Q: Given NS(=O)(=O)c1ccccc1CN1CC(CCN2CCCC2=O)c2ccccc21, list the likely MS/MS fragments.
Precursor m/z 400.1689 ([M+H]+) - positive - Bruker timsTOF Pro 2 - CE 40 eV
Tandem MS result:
strong (>30%): 132.0813 119.0732 144.0813 145.0888 98.0605 230.1421 113.0839 118.0655
medium (5-30%): 206.0969 234.1281 212.1310 131.0731 270.0587 130.0657 112.0760 117.0576
